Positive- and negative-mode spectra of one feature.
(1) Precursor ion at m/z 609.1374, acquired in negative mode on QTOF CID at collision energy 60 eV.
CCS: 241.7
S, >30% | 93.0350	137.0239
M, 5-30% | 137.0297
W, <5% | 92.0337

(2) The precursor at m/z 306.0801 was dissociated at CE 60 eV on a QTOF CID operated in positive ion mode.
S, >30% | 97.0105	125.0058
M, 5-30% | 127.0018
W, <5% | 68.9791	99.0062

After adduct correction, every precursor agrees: 305.0723 from 609.1374 as [2M-H]-, 305.0728 from 306.0801 as [M+H]+.
{"formula": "C15H15NO4S", "fragments": "from the [M+H]+ precursor, 125.0058 C6H5OS+; 97.0105 C5H5S+", "smiles": "Cc1cscc1C(=O)NCCOc1ccc(C(=O)O)cc1"}
